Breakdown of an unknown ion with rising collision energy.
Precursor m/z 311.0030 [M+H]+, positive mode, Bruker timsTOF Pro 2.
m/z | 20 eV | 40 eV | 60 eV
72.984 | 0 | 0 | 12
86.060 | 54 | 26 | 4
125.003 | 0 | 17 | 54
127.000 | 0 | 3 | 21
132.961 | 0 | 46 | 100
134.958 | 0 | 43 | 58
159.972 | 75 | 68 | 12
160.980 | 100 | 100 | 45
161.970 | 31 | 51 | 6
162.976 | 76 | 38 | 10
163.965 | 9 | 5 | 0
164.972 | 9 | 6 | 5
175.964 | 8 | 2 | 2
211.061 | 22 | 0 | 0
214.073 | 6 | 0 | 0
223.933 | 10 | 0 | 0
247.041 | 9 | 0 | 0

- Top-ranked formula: C10H12Cl2N2O3S
- Which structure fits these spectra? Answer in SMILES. O=S(=O)(Nc1ccc(Cl)c(Cl)c1)N1CCOCC1
